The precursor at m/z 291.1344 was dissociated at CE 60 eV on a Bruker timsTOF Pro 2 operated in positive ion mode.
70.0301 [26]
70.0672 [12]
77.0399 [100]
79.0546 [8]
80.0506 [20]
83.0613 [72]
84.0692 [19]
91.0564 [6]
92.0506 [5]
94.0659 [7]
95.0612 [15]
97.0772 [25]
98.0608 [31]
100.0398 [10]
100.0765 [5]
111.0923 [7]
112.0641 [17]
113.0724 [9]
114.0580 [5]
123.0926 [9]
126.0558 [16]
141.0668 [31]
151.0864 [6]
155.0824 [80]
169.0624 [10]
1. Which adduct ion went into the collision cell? [M+H]+
2. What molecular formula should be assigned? C15H18N2O4
3. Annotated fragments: 155.0824 C7H11N2O2+, 83.0613 C4H7N2+, 77.0399 C6H5+
4. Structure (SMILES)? O=C1OCCC1N1CCN(C(=O)Oc2ccccc2)CC1
5. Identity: phenyl 4-(2-oxooxolan-3-yl)piperazine-1-carboxylate
